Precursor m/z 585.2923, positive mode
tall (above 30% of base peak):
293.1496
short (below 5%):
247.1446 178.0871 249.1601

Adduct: [2M+H]+
From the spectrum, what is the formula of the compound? C15H20N2O4
Known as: (2S)-1-[2-hydroxy-6-(2-methylpropyl)pyridine-4-carbonyl]pyrrolidine-2-carboxylic acid
Q: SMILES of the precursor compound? CC(C)Cc1cc(C(=O)N2CCCC2C(=O)O)cc(O)n1
Instrument: Bruker timsTOF Pro 2
Energy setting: 40 eV
Collision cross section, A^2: 244.1
